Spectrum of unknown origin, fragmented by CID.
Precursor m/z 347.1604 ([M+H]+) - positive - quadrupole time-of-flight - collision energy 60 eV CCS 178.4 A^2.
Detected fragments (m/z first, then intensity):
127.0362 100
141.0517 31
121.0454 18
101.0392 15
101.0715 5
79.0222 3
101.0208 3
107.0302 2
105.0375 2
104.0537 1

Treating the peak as [M+H]+ leaves a neutral of 347.1604 - 1.0073 = 346.1531 Da.
Taking C16H24F2N2O2S from the 68 candidates at 10 ppm (+1.4 ppm error, RDBE 5).
The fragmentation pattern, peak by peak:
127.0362 C7H5F2+, loss of C9H20N2O2S
101.0715 C4H9N2O+, loss of C12H16F2OS
79.0222 C2H7OS+, loss of C14H18F2N2O
Substructure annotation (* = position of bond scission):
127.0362 *C(*)c1ccc(F)cc1F
101.0715 *CC(C)NC(=O)N*
79.0222 *CS(C)=O
Assigned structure CC(C)(C)C(NC(=O)NC(C)CS(C)=O)c1ccc(F)cc1F; molecular formula C16H24F2N2O2S.
